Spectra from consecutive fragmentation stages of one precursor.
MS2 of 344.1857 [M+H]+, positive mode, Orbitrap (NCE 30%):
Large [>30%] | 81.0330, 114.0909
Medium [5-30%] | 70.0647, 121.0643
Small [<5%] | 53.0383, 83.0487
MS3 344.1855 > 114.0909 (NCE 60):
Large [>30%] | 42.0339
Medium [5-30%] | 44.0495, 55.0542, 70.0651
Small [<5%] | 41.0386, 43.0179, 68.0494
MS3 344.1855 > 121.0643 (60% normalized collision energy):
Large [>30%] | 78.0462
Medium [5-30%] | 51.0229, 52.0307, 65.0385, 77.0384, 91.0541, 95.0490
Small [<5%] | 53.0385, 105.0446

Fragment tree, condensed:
C20H26NO4+ -(C14H14O3)-> C6H12NO+
C20H26NO4+ -(C12H17NO3)-> C8H9O+
Formula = C20H25NO4
Smiles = COc1ccc(CCC(=O)N(Cc2ccco2)C2CCOCC2)cc1
